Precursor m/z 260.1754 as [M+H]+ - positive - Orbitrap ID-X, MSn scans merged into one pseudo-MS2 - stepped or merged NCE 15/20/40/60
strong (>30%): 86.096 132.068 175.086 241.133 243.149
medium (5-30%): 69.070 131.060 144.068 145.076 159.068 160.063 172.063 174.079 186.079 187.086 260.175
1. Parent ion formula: C15H22N3O+
2. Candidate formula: C15H21N3O
3. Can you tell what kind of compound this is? Aminoquinolines and derivatives
4. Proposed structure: COc1cc(NC(C)CCCN)c2ncccc2c1
5. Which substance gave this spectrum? Primaquine
